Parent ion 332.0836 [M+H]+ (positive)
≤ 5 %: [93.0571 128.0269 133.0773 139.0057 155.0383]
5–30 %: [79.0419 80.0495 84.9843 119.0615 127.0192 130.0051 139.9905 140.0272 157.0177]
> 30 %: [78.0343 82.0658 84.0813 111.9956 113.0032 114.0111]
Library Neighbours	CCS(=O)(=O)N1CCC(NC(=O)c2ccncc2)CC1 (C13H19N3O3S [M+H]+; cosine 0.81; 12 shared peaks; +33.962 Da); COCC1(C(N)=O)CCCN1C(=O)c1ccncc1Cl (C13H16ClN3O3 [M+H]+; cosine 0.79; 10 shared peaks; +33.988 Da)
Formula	C13H18ClN3O3S
Smiles	C(=O)(NC1CCN(S(=O)(=O)CC)CC1)c1ccncc1Cl
Name	3-chloro-N-[1-(ethanesulfonyl)piperidin-4-yl]pyridine-4-carboxamide
Instrument	Bruker timsTOF Pro 2
Collision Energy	60 eV
Ccs	173.4
